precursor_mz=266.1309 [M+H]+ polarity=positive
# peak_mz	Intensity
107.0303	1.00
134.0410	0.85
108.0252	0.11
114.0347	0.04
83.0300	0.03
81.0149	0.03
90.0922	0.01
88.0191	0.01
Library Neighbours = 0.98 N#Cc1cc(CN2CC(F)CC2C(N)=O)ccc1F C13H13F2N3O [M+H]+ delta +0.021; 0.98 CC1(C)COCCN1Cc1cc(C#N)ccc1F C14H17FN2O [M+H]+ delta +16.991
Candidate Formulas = C15H20ClNO (+1.1 ppm), C14H20NO2P (+1.7 ppm), C11H21FNO3P (-2.6 ppm), C13H16FN3O2 (+3.7 ppm); 11 CHNOPSFCl formulas within 10 ppm
Formula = C13H16FN3O2
Fragments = 134.0410 C8H5FN+, 107.0303 C7H4F+
Smiles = c1cc(F)c(CNC(=O)NC(CC)CO)cc1C#N
Instrument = Bruker timsTOF Pro 2
Collision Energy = 60 eV
Ccs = 164.9
